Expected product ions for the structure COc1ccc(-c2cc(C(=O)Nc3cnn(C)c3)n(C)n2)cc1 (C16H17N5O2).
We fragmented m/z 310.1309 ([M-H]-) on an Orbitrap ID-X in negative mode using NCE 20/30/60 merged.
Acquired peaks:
52.019|4% (C3H2N-)
54.034|62%
96.056|20% (C4H6N3-)
107.012|7% (C4HN3O-)
118.029|9%
122.035|5% (C5H4N3O-)
187.087|38% (C11H11N2O-)
310.130|100% (C16H16N5O2-)
